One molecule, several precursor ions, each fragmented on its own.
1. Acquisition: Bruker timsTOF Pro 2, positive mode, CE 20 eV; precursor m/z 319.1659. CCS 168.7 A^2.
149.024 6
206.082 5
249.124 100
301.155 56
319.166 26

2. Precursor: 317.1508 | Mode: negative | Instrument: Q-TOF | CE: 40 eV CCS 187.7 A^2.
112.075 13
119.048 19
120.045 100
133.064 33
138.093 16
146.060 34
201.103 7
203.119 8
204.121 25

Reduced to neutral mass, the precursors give 318.1586 from 319.1659 as [M+H]+; 318.1581 from 317.1508 as [M-H]-.
Formula	C17H22N2O4
Fragments	from the [M-H]- precursor, 201.103 C12H13N2O-, 146.060 C9H8NO-, 120.045 C7H6NO-, 112.075 C6H10NO-
Smiles	C1CN(C(=O)c2cccc(C(=O)O)c2)CCN(C(=O)C(C)C)C1
Name	3-[4-(2-methylpropanoyl)-1,4-diazepane-1-carbonyl]benzoic acid
